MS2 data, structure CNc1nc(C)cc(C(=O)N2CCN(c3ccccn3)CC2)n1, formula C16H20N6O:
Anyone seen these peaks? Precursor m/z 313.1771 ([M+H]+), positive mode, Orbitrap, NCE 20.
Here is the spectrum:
110.0713 2
121.0761 7
122.0714 3
193.1086 58
270.1355 5
295.1673 9
313.1775 100
